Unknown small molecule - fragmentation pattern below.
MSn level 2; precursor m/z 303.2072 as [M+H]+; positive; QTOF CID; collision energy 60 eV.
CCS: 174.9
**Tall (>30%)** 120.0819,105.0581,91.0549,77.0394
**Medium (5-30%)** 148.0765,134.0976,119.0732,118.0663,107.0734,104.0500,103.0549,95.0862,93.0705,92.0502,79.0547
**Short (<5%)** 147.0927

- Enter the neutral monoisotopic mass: 302.1994
- Formula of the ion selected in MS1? C18H27N2O2+
- Top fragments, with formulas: 120.0819 C8H10N+, 105.0581 C7H7N+, 104.0500 C7H6N+, 91.0549 C7H7+, 77.0394 C6H5+
- Give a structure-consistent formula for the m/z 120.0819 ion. C8H10N+
- Which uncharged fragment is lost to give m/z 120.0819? C10H17NO2
- What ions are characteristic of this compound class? 77.0394 = phenyl
- Provide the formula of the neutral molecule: C18H26N2O2
- Rings/DBs: 7
- Groups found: amide; aniline nitrogen; benzene ring; morpholine
- Top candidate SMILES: c1cc(C(=O)N2CCOC3(CCCCC3)C2)cc(N(C)C)c1
